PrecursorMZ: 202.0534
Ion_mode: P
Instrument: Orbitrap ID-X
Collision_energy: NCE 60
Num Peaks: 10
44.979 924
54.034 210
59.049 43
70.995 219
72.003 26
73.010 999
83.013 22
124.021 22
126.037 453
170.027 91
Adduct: [M+H]+
Formula: C8H11NO3S
Precursor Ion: C8H12NO3S+
Neutral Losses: CH4O (methanol) to 170.027
Smiles: COC(C)c1nc(C)c(C(=O)O)s1
Name: 2-(1-methoxyethyl)-4-methyl-1,3-thiazole-5-carboxylic acid
